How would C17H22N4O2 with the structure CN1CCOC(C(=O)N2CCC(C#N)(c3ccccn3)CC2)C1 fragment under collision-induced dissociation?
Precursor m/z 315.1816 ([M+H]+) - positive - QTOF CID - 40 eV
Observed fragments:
70.0658 | 0.15 C4H8N+
72.0813 | 0.07 C4H10N+
100.0758 | 1.00 C5H10NO+
171.0923 | 0.08 C11H11N2+
188.1185 | 0.06 C11H14N3+
315.1826 | 0.03 C17H23N4O2+
Ion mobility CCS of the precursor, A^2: 178.3
